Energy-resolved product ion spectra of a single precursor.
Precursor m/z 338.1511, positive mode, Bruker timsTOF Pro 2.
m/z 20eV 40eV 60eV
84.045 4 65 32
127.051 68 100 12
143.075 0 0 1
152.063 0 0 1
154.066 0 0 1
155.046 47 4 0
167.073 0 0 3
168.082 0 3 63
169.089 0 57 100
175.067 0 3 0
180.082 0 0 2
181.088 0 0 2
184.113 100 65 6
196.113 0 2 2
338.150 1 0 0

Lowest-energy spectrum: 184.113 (C13H14N+) on top. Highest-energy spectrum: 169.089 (C12H11N+) on top.
Q: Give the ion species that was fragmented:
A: [M+H]+
Q: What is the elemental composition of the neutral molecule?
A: C19H19N3O3
Q: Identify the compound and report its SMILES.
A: CN(C(=O)CN1CCC(=O)NC1=O)c1ccccc1-c1ccccc1
